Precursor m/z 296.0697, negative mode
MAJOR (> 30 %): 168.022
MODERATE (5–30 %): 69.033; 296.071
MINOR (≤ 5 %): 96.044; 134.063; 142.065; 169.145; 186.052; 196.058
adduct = [M-H]-
formula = C14H16ClNO4
fragments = 168.022 C8H7ClNO-, 134.063 C8H8NO-
name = 1-(2-chloro-3-methylbenzoyl)-4-hydroxypiperidine-4-carboxylic acid
smiles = Cc1cccc(C(=O)N2CCC(O)(C(=O)O)CC2)c1Cl
instrument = Bruker timsTOF Pro 2
collision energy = 40 eV
ccs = 171.9
